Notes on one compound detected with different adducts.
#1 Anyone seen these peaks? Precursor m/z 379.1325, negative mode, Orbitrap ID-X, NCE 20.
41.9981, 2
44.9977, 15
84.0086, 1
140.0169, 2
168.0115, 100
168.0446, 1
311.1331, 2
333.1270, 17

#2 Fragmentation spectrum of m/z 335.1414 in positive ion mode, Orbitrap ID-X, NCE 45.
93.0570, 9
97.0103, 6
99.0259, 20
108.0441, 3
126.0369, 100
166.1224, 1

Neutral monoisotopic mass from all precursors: 334.1343 from 379.1325 as [M+HCOO]-; 334.1341 from 335.1414 as [M+H]+.
FORMULA: C17H22N2O3S
FRAGMENTS: from the [M+HCOO]- precursor, 333.1270 C17H21N2O3S-; 168.0115 C7H6NO2S-
SMILES: CCCCOc1ccc(NC(=O)NCC(O)c2cccs2)cc1
